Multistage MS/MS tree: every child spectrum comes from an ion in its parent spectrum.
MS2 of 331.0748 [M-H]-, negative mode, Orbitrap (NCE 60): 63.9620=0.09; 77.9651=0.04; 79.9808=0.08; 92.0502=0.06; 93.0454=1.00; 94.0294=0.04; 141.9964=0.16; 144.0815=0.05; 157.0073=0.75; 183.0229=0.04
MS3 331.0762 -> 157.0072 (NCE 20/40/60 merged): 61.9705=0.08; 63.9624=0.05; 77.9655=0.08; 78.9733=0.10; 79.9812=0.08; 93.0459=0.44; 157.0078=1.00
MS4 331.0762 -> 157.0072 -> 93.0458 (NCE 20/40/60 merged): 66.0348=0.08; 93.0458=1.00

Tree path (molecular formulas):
C16H15N2O4S- -(C11H10O2)-> C5H5N2O2S-
Formula: C16H16N2O4S
Smiles: O=C(O)c1ncccc1S(=O)(=O)NC1CCc2ccccc2C1
